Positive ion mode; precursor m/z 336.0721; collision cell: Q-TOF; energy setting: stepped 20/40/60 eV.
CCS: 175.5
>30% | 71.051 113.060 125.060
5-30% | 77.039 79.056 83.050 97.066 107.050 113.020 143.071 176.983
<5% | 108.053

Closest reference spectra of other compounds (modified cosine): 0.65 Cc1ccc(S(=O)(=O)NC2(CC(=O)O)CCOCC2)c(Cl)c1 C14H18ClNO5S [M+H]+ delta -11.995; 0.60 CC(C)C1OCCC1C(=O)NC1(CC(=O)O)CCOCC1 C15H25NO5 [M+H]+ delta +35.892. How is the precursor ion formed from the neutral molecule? [M+H]+. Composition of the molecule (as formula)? C13H15F2NO5S. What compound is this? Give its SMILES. O=C(O)CC1(NS(=O)(=O)c2ccc(F)c(F)c2)CCOCC1.
